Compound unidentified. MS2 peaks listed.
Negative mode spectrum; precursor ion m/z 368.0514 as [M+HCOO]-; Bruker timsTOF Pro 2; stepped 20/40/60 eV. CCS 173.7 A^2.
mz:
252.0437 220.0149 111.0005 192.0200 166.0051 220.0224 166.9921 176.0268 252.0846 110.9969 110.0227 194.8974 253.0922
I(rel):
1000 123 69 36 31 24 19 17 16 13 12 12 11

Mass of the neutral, [M+HCOO]- basis: 368.0514 - 44.9982 = 323.0532 Da
Mass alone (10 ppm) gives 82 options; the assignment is C13H13ClF3NO3, error -1.3 ppm, RDBE 6.
Fragment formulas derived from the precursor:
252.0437 C12H11ClNO3-, loss of C2H3F3O2
220.0149 C9H6ClF3N-, loss of C5H8O5
166.0051 C8H5ClNO-, loss of C6H9F3O4
111.0005 C6H4Cl-, loss of C8H10F3NO5
Pieces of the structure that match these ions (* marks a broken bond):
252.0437 *C1(O)CCN(C(=O)c2cc(Cl)ccc2OC)C1
111.0005 *c1ccc(Cl)cc1*
Our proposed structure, COc1ccc(Cl)cc1C(=O)N1CCC(O)(C(F)(F)F)C1, matches the formula C13H13ClF3NO3.
